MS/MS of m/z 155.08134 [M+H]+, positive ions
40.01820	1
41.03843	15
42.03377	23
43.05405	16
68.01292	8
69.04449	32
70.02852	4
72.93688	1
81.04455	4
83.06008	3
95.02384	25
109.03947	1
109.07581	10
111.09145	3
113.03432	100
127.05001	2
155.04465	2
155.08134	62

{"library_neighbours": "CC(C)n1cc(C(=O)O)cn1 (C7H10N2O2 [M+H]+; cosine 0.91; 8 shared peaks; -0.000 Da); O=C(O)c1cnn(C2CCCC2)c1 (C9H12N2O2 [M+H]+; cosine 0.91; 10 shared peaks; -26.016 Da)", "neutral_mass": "154.0742", "formula": "C7H10N2O2", "neutral_losses": "C3H6 (propene) to 113.03432", "rdbe": "4", "groups": "carboxylic acid, pyrazole", "smiles": "CCCn1cc(C(=O)O)cn1", "name": "1-Propyl-1H-pyrazole-4-carboxylic acid", "instrument": "Orbitrap ID-X, MSn scans merged into one pseudo-MS2", "collision_energy": "merged NCE 20/30/40/60"}
